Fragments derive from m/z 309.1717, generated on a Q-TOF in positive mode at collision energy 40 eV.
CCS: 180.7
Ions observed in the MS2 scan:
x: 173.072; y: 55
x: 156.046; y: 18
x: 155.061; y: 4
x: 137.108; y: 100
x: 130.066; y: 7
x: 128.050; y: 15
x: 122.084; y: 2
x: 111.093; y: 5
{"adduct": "[M+H]+", "neutral_mass": "308.1637", "precursor_ion": "C18H21N4O+", "fragments": "173.072 C10H9N2O+; 156.046 C10H6NO+; 155.061 C10H7N2+; 137.108 C8H13N2+; 130.066 C9H8N+; 128.050 C9H6N+; 111.093 C6H11N2+", "formula": "C18H20N4O", "rdbe": "11", "groups": "amide, benzene ring, pyridine, pyrazole", "smiles": "Cc1nn(C)c(C)c1C(C)NC(=O)c1cccc2ncccc12"}
